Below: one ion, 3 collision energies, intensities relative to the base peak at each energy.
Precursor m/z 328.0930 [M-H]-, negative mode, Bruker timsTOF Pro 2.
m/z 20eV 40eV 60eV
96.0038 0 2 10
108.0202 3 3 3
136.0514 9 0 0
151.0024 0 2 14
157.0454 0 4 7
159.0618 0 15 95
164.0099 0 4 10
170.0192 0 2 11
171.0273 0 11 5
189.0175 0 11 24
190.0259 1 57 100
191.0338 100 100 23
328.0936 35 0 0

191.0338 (C11H8FS-) is most intense at low collision energy but is overtaken by 190.0259 (C11H7FS-) at high collision energy.
{"fragments": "191.0338 C11H8FS-; 190.0259 C11H7FS-; 189.0175 C11H6FS-; 171.0273 C11H7S-", "formula": "C17H16FN3OS", "smiles": "CCn1cc(NC(=O)c2cc(-c3ccc(F)cc3)c(C)s2)cn1"}
